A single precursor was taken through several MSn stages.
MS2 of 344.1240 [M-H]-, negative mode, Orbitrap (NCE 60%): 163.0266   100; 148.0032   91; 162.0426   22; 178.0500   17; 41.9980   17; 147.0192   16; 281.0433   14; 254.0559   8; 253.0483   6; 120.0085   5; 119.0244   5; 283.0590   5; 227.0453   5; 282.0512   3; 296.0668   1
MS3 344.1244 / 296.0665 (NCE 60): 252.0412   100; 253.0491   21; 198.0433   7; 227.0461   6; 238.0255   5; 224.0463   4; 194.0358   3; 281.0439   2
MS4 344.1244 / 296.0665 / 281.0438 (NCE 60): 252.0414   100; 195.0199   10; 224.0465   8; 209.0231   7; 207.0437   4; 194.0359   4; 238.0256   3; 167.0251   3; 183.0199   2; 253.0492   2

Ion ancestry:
C17H18N3O5-, minus C2H8O gives C15H10N3O4-, minus CH3 gives C14H7N3O4-
FORMULA: C17H19N3O5
SMILES: O(C)c1cc(OC)c(OC)cc1C=NNC(=O)c1ccc(=O)n(C)c1
